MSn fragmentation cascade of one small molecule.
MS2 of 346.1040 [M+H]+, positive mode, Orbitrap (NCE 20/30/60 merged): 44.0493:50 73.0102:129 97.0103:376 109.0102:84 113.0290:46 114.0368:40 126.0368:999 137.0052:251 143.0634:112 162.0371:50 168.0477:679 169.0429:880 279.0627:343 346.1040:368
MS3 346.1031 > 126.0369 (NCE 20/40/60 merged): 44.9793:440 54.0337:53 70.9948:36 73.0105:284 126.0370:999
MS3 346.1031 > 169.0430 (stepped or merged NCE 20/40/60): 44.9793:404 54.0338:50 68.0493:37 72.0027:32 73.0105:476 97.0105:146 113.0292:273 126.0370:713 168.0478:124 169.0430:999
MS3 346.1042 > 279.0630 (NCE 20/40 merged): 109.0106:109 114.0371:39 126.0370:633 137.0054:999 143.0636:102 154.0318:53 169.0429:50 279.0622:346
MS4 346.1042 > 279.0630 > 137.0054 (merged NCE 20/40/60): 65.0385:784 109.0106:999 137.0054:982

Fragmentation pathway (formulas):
C17H20N3OS2+ -(C11H12N2OS)-> C6H8NS+
C17H20N3OS2+ -(C10H11NS)-> C7H9N2OS+
C17H20N3OS2+ -(C4H5N)-> C13H15N2OS2+ -(C6H10N2S)-> C7H5OS+
What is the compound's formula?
C17H19N3OS2
Propose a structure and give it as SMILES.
c1cccn1C(CC(=O)NCCc1nc(C)cs1)c1ccsc1
State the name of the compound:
EiM08-39271
